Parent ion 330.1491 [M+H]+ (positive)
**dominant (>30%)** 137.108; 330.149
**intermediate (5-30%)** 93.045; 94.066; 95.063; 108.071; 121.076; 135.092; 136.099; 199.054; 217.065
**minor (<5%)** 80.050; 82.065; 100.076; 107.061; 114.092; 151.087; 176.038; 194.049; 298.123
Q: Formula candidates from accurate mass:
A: C14H21ClFN5O (-0.1 ppm), C22H19NO2 (+0.7 ppm), C14H23N3O4S (+2.7 ppm); 47 CHNOPSFCl formulas within 10 ppm
Q: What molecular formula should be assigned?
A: C14H23N3O4S
Q: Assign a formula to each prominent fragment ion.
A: 199.054 C8H11N2O2S+, 137.108 C8H13N2+, 135.092 C8H11N2+, 121.076 C7H9N2+, 93.045 C5H5N2+
Q: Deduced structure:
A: COC1CC(CO)N(S(=O)(=O)c2c3c(nn2C)CCCC3)C1
Q: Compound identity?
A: [(2S,4R)-4-methoxy-1-[(2-methyl-4,5,6,7-tetrahydro-2H-indazol-3-yl)sulfonyl]pyrrolidin-2-yl]methanol
Q: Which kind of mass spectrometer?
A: Bruker timsTOF Pro 2
Q: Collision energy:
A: stepped 20/40/60 eV
Q: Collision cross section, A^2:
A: 169.9
